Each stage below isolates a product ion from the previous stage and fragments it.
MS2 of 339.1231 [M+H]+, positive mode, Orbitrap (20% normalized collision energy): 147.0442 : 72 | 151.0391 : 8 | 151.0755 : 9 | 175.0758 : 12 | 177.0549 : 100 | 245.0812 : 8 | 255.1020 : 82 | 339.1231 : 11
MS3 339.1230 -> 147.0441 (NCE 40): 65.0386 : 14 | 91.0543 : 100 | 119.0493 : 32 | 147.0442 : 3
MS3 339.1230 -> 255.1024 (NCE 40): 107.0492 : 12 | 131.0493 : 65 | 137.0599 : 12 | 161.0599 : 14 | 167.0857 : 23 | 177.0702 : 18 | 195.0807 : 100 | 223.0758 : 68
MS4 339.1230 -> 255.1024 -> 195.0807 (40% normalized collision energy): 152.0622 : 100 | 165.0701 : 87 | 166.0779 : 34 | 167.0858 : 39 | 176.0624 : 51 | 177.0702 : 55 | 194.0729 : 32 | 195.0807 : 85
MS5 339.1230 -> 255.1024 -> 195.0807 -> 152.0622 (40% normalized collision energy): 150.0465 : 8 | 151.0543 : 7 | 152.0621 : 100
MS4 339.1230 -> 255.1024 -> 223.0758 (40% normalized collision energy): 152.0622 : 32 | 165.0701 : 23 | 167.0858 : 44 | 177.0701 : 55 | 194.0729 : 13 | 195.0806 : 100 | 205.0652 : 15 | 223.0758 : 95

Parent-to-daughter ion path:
C20H19O5+ -(C11H12O3)-> C9H7O2+
Write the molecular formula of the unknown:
C20H18O5
Assigned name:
Demethoxycurcumin
What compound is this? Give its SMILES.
COc1cc(C=CC(=O)CC(=O)C=Cc2ccc(O)cc2)ccc1O
